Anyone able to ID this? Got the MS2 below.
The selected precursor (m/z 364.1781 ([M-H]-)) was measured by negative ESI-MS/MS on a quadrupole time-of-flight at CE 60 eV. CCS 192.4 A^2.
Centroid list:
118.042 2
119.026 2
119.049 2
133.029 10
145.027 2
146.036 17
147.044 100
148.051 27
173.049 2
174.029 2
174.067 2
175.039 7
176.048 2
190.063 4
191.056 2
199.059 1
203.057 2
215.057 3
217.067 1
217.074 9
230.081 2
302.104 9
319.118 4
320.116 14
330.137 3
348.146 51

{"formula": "C20H23N5O2", "smiles": "CN(C)c1cccc(C2CCCN2C(=O)c2cnc3c(cnn3C)c2O)c1"}
